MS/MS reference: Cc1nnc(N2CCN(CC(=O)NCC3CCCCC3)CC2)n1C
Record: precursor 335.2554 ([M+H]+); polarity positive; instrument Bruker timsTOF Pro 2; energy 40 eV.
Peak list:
335.256, 18 [C17H31N6O+]; 194.141, 100 [C9H16N5+]; 165.114, 5 [C8H13N4+]; 153.102, 3 [C8H13N2O+]; 151.099, 7 [C7H11N4+]; 139.099, 44 [C6H11N4+]; 137.083, 4 [C6H9N4+]; 125.083, 15 [C5H9N4+]; 113.083, 78 [C4H9N4+]; 82.066, 27 [C5H8N+]; 80.050, 5 [C5H6N+]
Collision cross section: 189.9
